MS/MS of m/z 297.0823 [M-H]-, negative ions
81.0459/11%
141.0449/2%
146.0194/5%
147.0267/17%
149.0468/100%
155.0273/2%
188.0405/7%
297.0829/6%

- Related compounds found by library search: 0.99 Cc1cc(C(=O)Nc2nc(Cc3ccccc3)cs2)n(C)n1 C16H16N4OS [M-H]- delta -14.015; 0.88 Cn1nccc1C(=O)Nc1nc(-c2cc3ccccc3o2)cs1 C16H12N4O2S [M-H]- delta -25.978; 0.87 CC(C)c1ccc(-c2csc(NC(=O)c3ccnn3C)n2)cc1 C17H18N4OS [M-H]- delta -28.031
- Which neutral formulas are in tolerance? C15H14N4OS (+2.5 ppm), C20H11FN2 (-3.5 ppm), C7H13ClF2N8O (+9.0 ppm); 48 CHNOPSFCl formulas within 10 ppm
- What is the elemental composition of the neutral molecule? C15H14N4OS
- What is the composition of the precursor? C15H13N4OS-
- Report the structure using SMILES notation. Cn1nccc1C(=O)Nc1nc(Cc2ccccc2)cs1
- Instrument: Bruker timsTOF Pro 2
- Collision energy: 40 eV
- CCS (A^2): 174.8
